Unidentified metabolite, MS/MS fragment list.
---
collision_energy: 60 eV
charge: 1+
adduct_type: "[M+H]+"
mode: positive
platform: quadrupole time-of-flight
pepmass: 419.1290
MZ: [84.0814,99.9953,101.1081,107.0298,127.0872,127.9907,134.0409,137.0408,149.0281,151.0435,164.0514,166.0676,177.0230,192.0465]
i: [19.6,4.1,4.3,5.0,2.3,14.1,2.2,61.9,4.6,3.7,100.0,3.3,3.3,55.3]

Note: [M+H]+ assumed; M = 419.1290 - 1.0073 = 418.1217 Da.
Accurate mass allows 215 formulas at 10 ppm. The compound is C20H20ClFN4O3 (+2.2 ppm, 12 rings plus double bonds).
Diagnostic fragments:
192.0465 C10H7FNO2+, loss of C10H14ClN3O
166.0676 C9H9FNO+, loss of C11H12ClN3O2
164.0514 C9H7FNO+, loss of C11H14ClN3O2
101.1081 C5H13N2+, loss of C15H8ClFN2O3
99.9953 C4H3ClN+, loss of C16H18FN3O3
84.0814 C5H10N+, loss of C15H11ClFN3O3; tetrahydropyridinium (piperidine type)
Bond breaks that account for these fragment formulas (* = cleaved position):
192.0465 *C(=O)c1cc2c(OC)ccc(F)c2[nH]1
166.0676 *c1cc2c(OC)ccc(F)c2[nH]1
164.0514 *c1cc2c(OC)ccc(F)c2[nH]1
101.1081 *NC1CCN(*)CC1
Hence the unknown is COc1ccc(F)c2[nH]c(C(=O)NC3CCN(C(=O)c4cc(Cl)c[nH]4)CC3)cc12, corresponding to C20H20ClFN4O3.
